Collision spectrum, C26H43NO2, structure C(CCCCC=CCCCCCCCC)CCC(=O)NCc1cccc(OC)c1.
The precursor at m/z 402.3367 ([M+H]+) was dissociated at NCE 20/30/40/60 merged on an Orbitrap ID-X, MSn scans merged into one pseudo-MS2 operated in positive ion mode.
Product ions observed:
51.023/9
52.031/14
63.023/3
65.038/41
77.038/12
78.046/55
91.054/59
95.049/7
106.041/5
121.065/100
138.091/5
402.336/34
